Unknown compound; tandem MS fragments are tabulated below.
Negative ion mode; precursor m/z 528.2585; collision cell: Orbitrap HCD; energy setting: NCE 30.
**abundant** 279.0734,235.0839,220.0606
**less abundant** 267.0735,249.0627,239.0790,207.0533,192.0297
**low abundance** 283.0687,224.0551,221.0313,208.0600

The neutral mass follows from [M-H]- as 528.2585 + 1.0073 = 529.2658 Da.
Of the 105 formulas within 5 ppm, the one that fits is C29H39NO8 (-3.4 ppm, RDBE 11).
Consistent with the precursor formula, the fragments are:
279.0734 C13H13NO6-, loss of C16H25O2
267.0735 C12H13NO6-, loss of C17H25O2
220.0606 C11H10NO4-, loss of C18H28O4
207.0533 C10H9NO4-, loss of C19H29O4
192.0297 C9H6NO4-, loss of C20H32O4
Chemical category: Carboxylic acids and derivatives / Amino acids, peptides, and analogues
Confirmed: O=C(O)C(CCC(=O)O)N1Cc2c(cc(OC)c(OCC=C(C)CCC=C(C)CCC=C(C)C)c2O)C1=O (C29H39NO8).
Isomeric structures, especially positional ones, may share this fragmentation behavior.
